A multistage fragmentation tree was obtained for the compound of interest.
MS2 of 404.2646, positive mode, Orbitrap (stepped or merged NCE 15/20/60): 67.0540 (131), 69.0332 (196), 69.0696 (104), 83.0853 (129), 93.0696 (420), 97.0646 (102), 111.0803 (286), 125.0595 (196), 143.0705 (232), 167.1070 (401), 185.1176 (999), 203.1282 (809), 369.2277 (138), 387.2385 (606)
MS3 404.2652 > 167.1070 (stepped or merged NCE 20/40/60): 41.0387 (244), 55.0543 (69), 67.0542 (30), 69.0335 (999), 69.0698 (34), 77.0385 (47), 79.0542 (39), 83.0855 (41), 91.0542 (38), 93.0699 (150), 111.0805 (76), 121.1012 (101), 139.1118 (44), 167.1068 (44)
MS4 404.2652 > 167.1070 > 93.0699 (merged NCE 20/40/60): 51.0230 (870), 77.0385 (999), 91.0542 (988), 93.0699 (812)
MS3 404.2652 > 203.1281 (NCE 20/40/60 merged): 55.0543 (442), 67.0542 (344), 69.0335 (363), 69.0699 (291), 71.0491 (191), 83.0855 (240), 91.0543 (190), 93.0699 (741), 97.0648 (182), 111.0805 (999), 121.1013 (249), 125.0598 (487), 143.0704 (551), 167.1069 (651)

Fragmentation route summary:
C20H38NO7+ -(C10H23NO5)-> C10H15O2+ -(C3H6O2)-> C7H9+
C20H38NO7+ -(C10H19NO3)-> C10H19O4+
- Ionized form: [M+NH4]+
- Formula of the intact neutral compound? C20H34O7
- Chemotaxonomic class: Organic acids and derivatives > Carboxylic acids and derivatives > Dicarboxylic acids and derivatives
- Suggested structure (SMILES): CC(O)CC1CCC(C(C)C(=O)OC(C)CC2CCC(C(C)C(=O)O)O2)O1
